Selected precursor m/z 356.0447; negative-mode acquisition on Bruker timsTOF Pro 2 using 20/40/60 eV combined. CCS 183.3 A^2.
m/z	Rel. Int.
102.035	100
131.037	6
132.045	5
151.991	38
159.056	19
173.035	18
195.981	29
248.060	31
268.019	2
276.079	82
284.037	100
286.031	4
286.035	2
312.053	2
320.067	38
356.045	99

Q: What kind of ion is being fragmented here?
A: [M-H]-
Q: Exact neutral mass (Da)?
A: 357.0516
Q: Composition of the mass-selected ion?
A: C17H11ClN3O4-
Q: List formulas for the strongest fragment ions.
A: 320.067 C17H10N3O4-, 276.079 C16H10N3O2-, 195.981 C8H3ClNO3-, 173.035 C9H5N2O2-, 159.056 C9H7N2O-, 151.991 C7H3ClNO-, 102.035 C7H4N-
Q: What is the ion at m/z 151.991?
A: C7H3ClNO-
Q: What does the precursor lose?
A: ClH (hydrogen chloride) to 320.067
Q: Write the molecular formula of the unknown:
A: C17H12ClN3O4
Q: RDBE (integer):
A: 13
Q: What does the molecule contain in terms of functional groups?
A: carboxylic acid; amide; benzene ring; aryl chloride
Q: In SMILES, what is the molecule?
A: n1(C)nc(C(=O)Nc2cc(C(=O)O)ccc2Cl)c2ccccc2c1=O
